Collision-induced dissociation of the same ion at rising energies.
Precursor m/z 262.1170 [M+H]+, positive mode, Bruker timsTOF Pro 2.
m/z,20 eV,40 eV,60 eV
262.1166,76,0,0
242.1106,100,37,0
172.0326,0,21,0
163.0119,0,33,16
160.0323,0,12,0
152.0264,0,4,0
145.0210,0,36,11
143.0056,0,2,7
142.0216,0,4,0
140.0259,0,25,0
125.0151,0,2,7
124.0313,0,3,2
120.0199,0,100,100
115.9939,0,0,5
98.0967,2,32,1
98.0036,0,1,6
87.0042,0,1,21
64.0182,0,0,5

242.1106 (C11H14F2N3O+) dominates at low energy and 120.0199 (C5H2N3O+) at high energy.
1. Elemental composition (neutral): C11H14F3N3O
2. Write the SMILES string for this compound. O=C(c1cn[nH]c1C(F)(F)F)N1CCCCCC1
